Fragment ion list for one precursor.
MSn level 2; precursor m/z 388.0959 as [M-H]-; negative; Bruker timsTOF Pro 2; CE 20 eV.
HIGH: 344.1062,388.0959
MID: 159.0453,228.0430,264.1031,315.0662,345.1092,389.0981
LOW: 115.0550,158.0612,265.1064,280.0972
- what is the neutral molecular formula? C20H20ClNO5
- Structure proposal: CCOc1c(Cl)cc(C(=O)NC2(C(=O)O)Cc3ccccc3C2)cc1OC
- Which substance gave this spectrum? 2-(3-chloro-4-ethoxy-5-methoxybenzamido)-2,3-dihydro-1H-indene-2-carboxylic acid
